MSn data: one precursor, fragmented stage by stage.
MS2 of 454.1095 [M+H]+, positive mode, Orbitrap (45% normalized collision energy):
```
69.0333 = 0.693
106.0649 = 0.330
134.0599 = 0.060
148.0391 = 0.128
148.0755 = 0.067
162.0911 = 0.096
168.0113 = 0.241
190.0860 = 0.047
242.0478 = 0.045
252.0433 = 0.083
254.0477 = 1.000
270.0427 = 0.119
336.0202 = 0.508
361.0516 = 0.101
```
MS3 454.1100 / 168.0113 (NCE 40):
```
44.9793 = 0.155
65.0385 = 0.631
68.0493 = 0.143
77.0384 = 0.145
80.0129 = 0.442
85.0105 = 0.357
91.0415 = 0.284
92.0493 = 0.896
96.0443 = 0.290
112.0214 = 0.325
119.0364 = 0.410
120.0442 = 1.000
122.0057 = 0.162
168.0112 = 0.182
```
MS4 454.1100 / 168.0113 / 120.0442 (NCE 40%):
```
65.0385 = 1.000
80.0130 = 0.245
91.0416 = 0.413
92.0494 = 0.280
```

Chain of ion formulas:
C19H24N3O6S2+, minus C12H18N2O4S gives C7H6NO2S+, minus OS gives C7H6NO+
Elemental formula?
C19H23N3O6S2
2D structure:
COc1ccc(N2C(=O)C(C)CS2(=O)=O)cc1S(=O)(=O)N(C)CCc1ccncc1
